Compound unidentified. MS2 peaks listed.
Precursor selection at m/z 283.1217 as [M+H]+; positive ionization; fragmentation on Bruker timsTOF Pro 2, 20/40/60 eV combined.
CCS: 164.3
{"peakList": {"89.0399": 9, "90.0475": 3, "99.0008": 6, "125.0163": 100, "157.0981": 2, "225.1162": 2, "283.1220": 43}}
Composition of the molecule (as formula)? C14H19ClN2O2
SMILES: CN(C(=O)COCc1ccccc1Cl)C1CCNC1
